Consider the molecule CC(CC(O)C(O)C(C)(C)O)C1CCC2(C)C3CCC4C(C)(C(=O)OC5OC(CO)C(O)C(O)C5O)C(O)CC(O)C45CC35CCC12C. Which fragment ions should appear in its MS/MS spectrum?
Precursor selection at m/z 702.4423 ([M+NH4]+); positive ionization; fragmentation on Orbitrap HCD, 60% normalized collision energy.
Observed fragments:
abundant (> 30 %) at m/z 171.1171 [C13H15+], 159.1169 [C12H15+], 157.1012 [C12H13+], 147.1168 [C11H15+], 145.1012 [C11H13+], 143.0855 [C11H11+], 133.1011 [C10H13+], 131.0854 [C10H11+], 121.1010 [C9H13+], 119.0854 [C9H11+], 107.0853 [C8H11+], 105.0696 [C8H9+], 95.0853 [C7H11+], 93.0696 [C7H9+], 91.0540 [C7H7+], 81.0696 [C6H9+].
